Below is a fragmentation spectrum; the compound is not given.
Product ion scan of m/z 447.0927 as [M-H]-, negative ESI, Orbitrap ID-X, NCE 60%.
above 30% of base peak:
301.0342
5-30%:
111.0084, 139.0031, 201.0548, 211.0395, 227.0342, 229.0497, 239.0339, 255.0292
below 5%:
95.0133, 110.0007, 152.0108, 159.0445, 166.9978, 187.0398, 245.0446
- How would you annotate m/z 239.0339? C14H7O4-
- Empirical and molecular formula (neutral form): C21H20O11
- IHD? 12
- What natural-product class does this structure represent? Shikimates and Phenylpropanoids; Flavonoids; Flavonols
- Substance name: Rhodionin
- Structure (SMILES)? CC1OC(Oc2cc(O)c3c(=O)c(O)c(-c4ccc(O)cc4)oc3c2O)C(O)C(O)C1O
